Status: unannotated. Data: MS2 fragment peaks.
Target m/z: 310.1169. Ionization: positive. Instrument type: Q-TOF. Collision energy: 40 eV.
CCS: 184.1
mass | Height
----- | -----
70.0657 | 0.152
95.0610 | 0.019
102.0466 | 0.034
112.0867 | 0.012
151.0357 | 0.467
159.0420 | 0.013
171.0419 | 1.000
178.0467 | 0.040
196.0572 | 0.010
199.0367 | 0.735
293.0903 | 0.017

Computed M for [M+H]+: 310.1169 - 1.0073 = 309.1096
Within 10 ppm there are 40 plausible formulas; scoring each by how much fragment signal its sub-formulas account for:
C15H14F3N3O +2.4 ppm, 100%
C13H11N9O +3.1 ppm, 100%
C12H15N5O5 +7.5 ppm, 100%
The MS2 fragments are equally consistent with C15H14F3N3O and with C13H11N9O; C15H14F3N3O is the formula (+2.4 ppm, RDBE 9).
Proposed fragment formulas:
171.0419 C9H6F3+, loss of C6H9N3O
151.0357 C9H5F2+, loss of C6H10FN3O
70.0657 C4H8N+, loss of C11H7F3N2O
Bond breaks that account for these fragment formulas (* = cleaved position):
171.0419 *C=Cc1cccc(C(F)(F)F)c1
70.0657 *C1(N)CCC1
Structure: NC1(c2noc(C=Cc3cccc(C(F)(F)F)c3)n2)CCC1 (C15H14F3N3O).
Spatial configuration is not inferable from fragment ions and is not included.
